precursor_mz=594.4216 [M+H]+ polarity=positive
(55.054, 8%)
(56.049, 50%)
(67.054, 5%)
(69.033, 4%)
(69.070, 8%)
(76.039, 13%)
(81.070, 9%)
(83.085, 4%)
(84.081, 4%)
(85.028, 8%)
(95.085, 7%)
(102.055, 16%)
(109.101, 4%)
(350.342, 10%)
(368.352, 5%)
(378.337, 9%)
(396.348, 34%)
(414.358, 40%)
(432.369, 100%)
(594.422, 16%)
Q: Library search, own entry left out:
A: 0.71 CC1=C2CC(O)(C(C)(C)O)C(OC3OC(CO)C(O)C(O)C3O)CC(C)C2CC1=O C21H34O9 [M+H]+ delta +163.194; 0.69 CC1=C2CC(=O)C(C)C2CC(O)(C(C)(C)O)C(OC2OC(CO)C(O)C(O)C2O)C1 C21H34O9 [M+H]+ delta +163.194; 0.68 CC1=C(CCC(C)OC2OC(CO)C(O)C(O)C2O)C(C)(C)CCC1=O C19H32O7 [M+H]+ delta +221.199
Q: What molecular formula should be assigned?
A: C30H59NO10
Q: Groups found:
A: carboxylic acid; alcohol; secondary amine; glycoside; long alkyl chain
Q: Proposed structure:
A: CC(O)C(CCCCCCCCCCCCCCCCC(O)C(C)NCC(=O)O)OC1OC(CO)C(O)C(O)C1O
Q: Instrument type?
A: Orbitrap ID-X
Q: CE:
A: stepped or merged NCE 20/30/60
